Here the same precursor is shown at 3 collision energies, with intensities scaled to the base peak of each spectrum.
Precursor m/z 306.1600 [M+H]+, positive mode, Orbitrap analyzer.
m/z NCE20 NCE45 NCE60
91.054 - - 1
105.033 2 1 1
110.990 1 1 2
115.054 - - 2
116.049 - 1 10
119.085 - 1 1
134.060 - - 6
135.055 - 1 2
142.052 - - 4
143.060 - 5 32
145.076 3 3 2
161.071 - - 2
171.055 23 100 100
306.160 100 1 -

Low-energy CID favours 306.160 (C19H20N3O+), whereas high-energy CID favours 171.055 (C10H7N2O+).
Q: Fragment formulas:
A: 171.055 C10H7N2O+, 143.060 C9H7N2+, 116.049 C8H6N+
Q: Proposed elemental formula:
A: C19H19N3O
Q: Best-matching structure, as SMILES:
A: CCc1cccc(C)c1NC(=O)c1ccc(-n2cccn2)cc1
